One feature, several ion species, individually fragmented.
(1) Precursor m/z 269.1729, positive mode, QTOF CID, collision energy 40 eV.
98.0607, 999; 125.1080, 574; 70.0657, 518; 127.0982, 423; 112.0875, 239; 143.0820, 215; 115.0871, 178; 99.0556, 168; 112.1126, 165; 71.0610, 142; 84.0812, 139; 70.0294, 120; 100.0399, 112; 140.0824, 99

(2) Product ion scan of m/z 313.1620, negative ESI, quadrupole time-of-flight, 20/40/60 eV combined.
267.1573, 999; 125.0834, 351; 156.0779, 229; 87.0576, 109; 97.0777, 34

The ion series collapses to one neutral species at 268.1656 from 269.1729 as [M+H]+, 268.1638 from 313.1620 as [M+HCOO]-.
- What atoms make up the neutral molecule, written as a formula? C11H20N6O2
- Assign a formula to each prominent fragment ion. from the [M+HCOO]- precursor, 267.1573 C11H19N6O2-, 125.0834 C5H9N4-, 97.0777 C5H9N2-, 87.0576 C3H7N2O-
- Proposed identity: 2-(5-tert-butyl-1H-1,2,3,4-tetrazol-1-yl)-N-[(1S)-1-carbamoylethyl]propanamide
- What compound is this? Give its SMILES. CC(NC(=O)C(C)n1nnnc1C(C)(C)C)C(N)=O
